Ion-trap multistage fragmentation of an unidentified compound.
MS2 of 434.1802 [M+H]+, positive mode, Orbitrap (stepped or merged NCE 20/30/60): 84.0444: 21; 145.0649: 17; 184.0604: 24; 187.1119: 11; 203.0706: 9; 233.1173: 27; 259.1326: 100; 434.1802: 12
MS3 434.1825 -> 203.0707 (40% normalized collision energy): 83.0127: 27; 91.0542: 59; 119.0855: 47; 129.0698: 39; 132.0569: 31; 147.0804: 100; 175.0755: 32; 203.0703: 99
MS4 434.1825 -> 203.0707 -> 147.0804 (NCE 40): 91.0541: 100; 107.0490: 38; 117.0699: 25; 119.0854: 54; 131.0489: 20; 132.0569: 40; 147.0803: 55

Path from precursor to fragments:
C22H28NO8+ -(C10H17NO5)-> C12H11O3+ -(C2O2)-> C10H11O+
Which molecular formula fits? C22H27NO8
Name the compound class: Organic acids and derivatives > Carboxylic acids and derivatives
Q: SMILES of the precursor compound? CCCCc1cc(=O)oc2c(C)c(OC(C)C(=O)NC(CCC(=O)O)C(=O)O)ccc12
Known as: EiM07-16994
